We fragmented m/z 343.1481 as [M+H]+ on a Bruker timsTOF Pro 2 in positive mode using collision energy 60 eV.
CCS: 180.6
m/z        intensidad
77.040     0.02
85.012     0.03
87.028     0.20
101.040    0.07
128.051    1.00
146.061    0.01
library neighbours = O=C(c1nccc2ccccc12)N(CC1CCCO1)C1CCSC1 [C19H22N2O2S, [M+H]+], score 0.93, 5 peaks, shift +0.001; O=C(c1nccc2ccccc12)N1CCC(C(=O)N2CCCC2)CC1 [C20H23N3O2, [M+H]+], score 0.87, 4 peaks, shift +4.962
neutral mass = 342.1402
formula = C19H22N2O2S
smiles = O=C(c1ccc2ccccc2n1)N(CC1CCCO1)C1CCSC1
name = N-[(oxolan-2-yl)methyl]-N-(thiolan-3-yl)quinoline-2-carboxamide
